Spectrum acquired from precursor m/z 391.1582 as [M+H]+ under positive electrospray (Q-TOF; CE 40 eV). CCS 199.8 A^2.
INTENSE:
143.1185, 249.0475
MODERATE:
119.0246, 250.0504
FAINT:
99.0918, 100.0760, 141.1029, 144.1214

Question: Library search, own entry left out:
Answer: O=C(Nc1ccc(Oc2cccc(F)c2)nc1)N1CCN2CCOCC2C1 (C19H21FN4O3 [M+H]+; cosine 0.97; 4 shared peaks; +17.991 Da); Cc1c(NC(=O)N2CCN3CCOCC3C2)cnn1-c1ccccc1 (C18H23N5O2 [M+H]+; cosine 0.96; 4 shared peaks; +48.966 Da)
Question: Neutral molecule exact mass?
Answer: 390.1503
Question: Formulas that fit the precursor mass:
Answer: C19H20F2N4O3 (+1.5 ppm), C13H22F4N4O5 (-4.4 ppm), C13H29Cl2FN6S (-6.7 ppm), C25H18N4O (+7.3 ppm), C19H25F3O3S (+8.4 ppm); 120 CHNOPSFCl formulas within 10 ppm
Question: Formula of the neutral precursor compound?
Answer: C19H20F2N4O3
Question: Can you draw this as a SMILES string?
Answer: O=C(Nc1ccc(Oc2cccc(F)c2F)nc1)N1CCN2CCOCC2C1
